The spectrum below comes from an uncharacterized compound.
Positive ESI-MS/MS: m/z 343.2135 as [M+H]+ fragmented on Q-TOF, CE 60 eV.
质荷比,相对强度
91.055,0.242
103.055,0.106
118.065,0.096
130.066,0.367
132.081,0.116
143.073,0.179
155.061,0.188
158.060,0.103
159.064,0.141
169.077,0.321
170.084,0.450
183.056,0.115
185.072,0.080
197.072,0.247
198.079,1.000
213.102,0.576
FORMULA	C19H26N4O2
SMILES	CCc1c(C(=O)N2CC(O)C(N(C)C)C2)cnn1-c1ccccc1C
